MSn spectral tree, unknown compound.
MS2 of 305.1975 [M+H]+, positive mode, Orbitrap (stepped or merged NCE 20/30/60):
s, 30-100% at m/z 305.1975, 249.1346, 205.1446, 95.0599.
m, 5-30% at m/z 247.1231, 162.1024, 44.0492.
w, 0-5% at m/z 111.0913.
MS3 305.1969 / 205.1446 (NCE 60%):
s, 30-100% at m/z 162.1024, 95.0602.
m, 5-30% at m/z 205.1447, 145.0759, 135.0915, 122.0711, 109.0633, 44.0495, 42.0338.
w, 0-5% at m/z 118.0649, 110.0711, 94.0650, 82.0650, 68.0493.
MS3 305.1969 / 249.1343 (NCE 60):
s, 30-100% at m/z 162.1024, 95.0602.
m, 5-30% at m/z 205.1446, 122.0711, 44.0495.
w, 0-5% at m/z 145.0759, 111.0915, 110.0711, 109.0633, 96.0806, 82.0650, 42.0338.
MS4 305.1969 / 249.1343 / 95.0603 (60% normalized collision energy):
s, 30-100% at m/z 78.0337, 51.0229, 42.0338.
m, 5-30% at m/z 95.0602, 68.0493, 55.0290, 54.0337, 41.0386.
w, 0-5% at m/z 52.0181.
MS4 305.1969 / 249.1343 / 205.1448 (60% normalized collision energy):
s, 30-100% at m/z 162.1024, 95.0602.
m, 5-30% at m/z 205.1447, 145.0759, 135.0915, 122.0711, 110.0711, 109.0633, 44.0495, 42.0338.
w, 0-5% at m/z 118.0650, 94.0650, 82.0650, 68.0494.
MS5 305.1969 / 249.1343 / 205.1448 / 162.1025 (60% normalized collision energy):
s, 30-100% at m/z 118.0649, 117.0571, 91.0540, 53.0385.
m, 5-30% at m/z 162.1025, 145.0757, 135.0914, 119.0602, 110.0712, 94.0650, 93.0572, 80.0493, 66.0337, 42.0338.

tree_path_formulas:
C16H25N4O2+, minus C5H8O2 gives C11H17N4+
C16H25N4O2+, minus C4H8 gives C12H17N4O2+, minus C7H10N2O2 gives C5H7N2+
C16H25N4O2+, minus C4H8 gives C12H17N4O2+, minus CO2 gives C11H17N4+, minus C2H5N gives C9H12N3+
So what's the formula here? C16H24N4O2. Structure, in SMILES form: Cc1cc(N2CC3CN(C(=O)OC(C)(C)C)CC3C2)ncn1. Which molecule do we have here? tert-butyl 5-(6-methylpyrimidin-4-yl)hexahydropyrrolo[3,4-c]pyrrole-2(1H)-carboxylate.
